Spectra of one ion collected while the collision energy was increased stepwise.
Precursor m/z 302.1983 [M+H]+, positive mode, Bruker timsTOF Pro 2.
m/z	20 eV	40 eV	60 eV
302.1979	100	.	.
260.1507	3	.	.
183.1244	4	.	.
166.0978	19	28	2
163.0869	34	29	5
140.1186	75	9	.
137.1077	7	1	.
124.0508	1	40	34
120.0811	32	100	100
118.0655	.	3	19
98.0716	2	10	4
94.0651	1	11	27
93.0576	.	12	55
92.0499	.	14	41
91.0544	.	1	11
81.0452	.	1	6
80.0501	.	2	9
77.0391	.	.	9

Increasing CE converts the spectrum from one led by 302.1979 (C16H24N5O+) to one led by 120.0811 (C8H10N+).
fragments: 166.0978 C8H12N3O+; 163.0869 C9H11N2O+; 140.1186 C7H14N3+; 124.0508 C5H6N3O+; 120.0811 C8H10N+; 118.0655 C8H8N+; 94.0651 C6H8N+; 93.0576 C6H7N+
formula: C16H23N5O
smiles: CC(Cc1cccnc1)NC(=O)Nc1cn(C)nc1C(C)C
name: 3-[1-methyl-3-(propan-2-yl)-1H-pyrazol-4-yl]-1-[1-(pyridin-3-yl)propan-2-yl]urea
